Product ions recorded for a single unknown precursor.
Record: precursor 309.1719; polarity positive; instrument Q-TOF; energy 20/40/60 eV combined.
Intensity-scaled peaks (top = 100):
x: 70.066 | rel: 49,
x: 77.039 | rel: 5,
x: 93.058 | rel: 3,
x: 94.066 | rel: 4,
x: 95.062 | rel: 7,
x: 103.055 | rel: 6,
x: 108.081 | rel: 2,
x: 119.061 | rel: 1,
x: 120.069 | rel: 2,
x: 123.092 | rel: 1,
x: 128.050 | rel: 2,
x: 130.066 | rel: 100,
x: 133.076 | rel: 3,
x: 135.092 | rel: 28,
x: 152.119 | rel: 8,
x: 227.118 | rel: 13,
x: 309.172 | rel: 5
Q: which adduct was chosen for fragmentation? [M+H]+. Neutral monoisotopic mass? 308.1637. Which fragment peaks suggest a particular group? 130.066 = indolylmethyl (quinolinium); 77.039 = phenyl; 70.066 = pyrrolinium (proline/pyrrolidine immonium). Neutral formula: C18H20N4O. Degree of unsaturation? 11. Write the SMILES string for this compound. Cn1cc(C2CCCN2C(=O)Cc2c[nH]c3ccccc23)cn1.
